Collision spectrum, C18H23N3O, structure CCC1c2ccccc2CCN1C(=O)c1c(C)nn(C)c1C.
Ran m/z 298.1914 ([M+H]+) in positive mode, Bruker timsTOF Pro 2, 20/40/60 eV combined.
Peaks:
m/z (Th):
91.055 105.070 111.092 115.055 117.070 128.062 129.070 130.078 132.081 137.071 143.086 145.102 188.108 298.192
I:
84 49 35 66 144 29 30 45 33 1000 24 151 223 548
ion:
[C7H7+] [C8H9+] [C6H11N2+] [C9H7+] [C9H9+] [C10H8+] [C10H9+] [C10H10+] [C9H10N+] [C7H9N2O+] [C11H11+] [C11H13+] [C12H14NO+] [C18H24N3O+]
